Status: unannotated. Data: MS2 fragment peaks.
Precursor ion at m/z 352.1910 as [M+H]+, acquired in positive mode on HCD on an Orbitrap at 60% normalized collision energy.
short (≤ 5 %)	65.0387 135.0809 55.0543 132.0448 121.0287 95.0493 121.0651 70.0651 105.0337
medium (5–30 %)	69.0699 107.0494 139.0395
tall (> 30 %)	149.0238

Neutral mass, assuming [M+H]+: 352.1910 - 1.0073 = 351.1837 Da.
Even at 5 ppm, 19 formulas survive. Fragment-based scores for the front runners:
C22H25NO3 +0.8 ppm, 100%
C17H28F3NOS -1.8 ppm, 95%
C19H26FNO4 -2.5 ppm, 100%
Coverage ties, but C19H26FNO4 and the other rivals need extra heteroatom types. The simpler C22H25NO3 is right (+0.8 ppm; RDBE 11).
The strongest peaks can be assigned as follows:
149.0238 C8H5O3+, loss of C14H21N
132.0448 C8H6NO+, loss of C14H20O2
107.0494 C7H7O+, loss of C15H19NO2
69.0699 C5H9+, loss of C17H17NO3
55.0543 C4H7+, loss of C18H19NO3
Substructure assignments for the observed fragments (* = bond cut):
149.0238 *C(=O)c1ccc(C(=O)O)cc1
The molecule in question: Tamibarotene (C22H25NO3), SMILES CC1(C)CCC(C)(C)c2cc(NC(=O)c3ccc(C(=O)O)cc3)ccc21.
How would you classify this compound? Benzenoids / Tetralins
